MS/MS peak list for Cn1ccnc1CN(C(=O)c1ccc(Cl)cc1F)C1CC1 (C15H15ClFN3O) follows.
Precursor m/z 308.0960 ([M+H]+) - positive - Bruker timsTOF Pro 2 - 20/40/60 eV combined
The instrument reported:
M/Z = 95.061; 308.096; 156.987; 128.991; 108.985
rel_int = 100; 33; 30; 9; 2
annotation = -; C15H16ClFN3O+; C7H3ClFO+; C6H3ClF+; -
Ion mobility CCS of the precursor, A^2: 166.2
